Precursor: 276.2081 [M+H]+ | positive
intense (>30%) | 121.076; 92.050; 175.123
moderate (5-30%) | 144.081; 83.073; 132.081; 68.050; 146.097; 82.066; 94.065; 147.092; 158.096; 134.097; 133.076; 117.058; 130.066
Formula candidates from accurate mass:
C13H26FN3O2 (-0.3 ppm), C15H30ClNO (-2.8 ppm), C16H25N3O (+3.9 ppm), C13H29N3OS (-8.4 ppm); 6 CHNOPSFCl formulas within 10 ppm
Neutral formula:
C16H25N3O
Number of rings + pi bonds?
6
Proposed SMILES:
c1ccc(CN2CCC(NCC3CCCO3)CC2)nc1
MS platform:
Bruker timsTOF Pro 2
Energy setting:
40 eV
Collision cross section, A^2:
233.2
